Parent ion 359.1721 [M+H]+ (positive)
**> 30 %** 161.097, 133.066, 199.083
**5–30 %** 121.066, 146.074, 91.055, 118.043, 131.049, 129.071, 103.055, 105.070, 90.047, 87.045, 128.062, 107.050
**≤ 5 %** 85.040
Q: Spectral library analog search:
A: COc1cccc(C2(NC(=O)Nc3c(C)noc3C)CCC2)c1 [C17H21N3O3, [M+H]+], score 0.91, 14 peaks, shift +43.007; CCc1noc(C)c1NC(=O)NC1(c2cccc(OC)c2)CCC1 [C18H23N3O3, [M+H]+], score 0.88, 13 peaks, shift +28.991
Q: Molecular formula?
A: C18H22N4O4
Q: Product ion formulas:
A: 199.083 C7H11N4O3+, 161.097 C11H13O+, 133.066 C9H9O+
Q: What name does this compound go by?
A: 1-[(3R,4S)-4-hydroxyoxolan-3-yl]-N-[1-(3-methoxyphenyl)cyclobutyl]-1H-1,2,3-triazole-4-carboxamide
Q: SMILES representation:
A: COc1cccc(C2(NC(=O)c3cn(C4COCC4O)nn3)CCC2)c1
Q: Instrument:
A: Bruker timsTOF Pro 2
Q: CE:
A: stepped 20/40/60 eV
Q: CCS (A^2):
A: 190.5
